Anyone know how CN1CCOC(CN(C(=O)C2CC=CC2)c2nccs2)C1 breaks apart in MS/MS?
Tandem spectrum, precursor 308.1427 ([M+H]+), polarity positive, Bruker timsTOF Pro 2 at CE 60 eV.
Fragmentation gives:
s, over 30% | 67.055 [C5H7+],86.006 [C3H4NS+],111.002 [C4H3N2S+],113.018 [C4H5N2S+],114.092 [C6H12NO+],139.033 [C6H7N2S+],157.044 [C6H9N2OS+]
m, 5 to 30% | 65.039 [C5H5+],70.065 [C4H8N+],72.081 [C4H10N+],84.081 [C5H10N+],86.097 [C5H12N+],88.076 [C4H10NO+],95.061,99.014,112.022,112.076 [C6H10NO+],127.033 [C5H7N2S+],214.101 [C9H16N3OS+]
Ion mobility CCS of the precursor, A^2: 166.7
